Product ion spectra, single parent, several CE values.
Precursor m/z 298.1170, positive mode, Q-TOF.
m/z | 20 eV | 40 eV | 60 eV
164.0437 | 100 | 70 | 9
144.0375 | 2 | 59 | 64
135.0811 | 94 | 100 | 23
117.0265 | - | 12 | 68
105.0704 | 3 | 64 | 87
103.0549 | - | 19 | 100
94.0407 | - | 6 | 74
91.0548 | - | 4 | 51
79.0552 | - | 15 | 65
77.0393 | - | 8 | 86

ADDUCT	[M+H]+
FORMULA	C14H14F3N3O
SMILES	c1c(OC)cccc1C(C)Nc1nccc(C(F)(F)F)n1
NAME	N-[1-(3-methoxyphenyl)ethyl]-4-(trifluoromethyl)pyrimidin-2-amine
